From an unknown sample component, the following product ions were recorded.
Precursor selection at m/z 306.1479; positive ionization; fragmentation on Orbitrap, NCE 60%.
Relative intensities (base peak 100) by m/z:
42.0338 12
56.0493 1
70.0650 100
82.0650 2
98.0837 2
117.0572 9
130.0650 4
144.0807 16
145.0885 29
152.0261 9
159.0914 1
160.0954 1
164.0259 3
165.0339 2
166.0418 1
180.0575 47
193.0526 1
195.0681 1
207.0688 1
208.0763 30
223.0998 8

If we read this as [M+H]+, the neutral should be 306.1479 - 1.0073 = 305.1406 Da.
At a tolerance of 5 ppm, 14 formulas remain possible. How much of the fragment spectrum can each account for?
C15H20ClN5 -0.3 ppm, 100%
C10H17F2N7O2 -1.8 ppm, 87%
C20H19NO2 -3.1 ppm, 63%
C11H21FN5O2P -3.5 ppm, 80%
C12H21ClFN5O -4.1 ppm, 66%
C15H20ClN5 was retained as the molecular formula: -0.3 ppm, RDBE 8, best fragment agreement.
Interpreting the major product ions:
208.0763 C11H13ClN2+, loss of C4H8N3
180.0575 C10H11ClN+, loss of C5H10N4
152.0261 C8H7ClN+, loss of C7H14N4
145.0885 C10H11N+, loss of C5H10ClN4
144.0807 C10H10N+, loss of C5H11ClN4
70.0650 C4H8N+, loss of C11H13ClN4
42.0338 C2H4N+, loss of C13H17ClN4
Product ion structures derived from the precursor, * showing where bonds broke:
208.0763 *N1CCN(c2cc(Cl)ccc2C)CC1
The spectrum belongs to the C15H20ClN5 compound c1(CN2CCN(c3cc(Cl)ccc3C)CC2)nncn1C.
